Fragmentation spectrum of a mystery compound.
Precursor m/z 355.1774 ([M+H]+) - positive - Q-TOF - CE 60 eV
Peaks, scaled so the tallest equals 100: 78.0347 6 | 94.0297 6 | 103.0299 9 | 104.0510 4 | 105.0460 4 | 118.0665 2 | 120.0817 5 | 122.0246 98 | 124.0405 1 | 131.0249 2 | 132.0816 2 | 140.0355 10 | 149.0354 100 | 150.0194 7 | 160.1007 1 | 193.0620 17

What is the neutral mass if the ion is [M+H]+? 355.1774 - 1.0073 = 354.1701 Da.
Exam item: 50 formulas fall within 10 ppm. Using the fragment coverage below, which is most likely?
C16H23FN4O4 -0.6 ppm, 100%
C17H27N2O4P -2.0 ppm, 100%
C19H22N4O3 +2.6 ppm, 100%
Rather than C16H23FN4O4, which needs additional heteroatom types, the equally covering C19H22N4O3 is selected (+2.6 ppm, RDBE 11).
Working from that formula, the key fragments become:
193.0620 C9H9N2O3+, loss of C10H14N2
150.0194 C7H4NO3+, loss of C12H19N3
149.0354 C7H5N2O2+, loss of C12H18N2O
122.0246 C6H4NO2+, loss of C13H19N3O
103.0299 C6H3N2+, loss of C13H20N2O3
94.0297 C5H4NO+, loss of C14H19N3O2
78.0347 C5H4N+, loss of C14H19N3O3
The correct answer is 6-{[2-(4-phenylpiperazin-1-yl)ethyl]carbamoyl}pyridine-3-carboxylic acid, C19H22N4O3, SMILES O=C(O)c1ccc(C(=O)NCCN2CCN(c3ccccc3)CC2)nc1.
Caveat: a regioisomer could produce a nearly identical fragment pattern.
